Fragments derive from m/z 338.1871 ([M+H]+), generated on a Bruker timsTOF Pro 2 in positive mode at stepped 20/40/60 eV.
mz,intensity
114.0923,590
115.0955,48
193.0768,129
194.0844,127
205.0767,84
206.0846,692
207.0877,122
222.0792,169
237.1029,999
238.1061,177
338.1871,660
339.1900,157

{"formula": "C20H23N3O2", "smiles": "COc1ccc(-n2c(CN3CCOCC3C)nc3ccccc32)cc1"}
